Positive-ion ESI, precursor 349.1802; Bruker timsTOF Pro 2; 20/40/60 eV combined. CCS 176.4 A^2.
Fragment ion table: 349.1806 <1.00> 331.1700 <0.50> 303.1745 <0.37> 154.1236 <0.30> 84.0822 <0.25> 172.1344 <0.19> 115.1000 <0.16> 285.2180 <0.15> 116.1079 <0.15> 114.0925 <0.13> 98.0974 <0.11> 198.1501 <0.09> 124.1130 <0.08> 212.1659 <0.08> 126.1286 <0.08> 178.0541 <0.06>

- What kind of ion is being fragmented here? [M+H]+
- MolecularFormula: C15H28N2O5S
- What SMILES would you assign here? S(=O)(=O)(N1CCCC(C(C)(C)C(=O)O)C1)N1CCOC(C)(C)C1
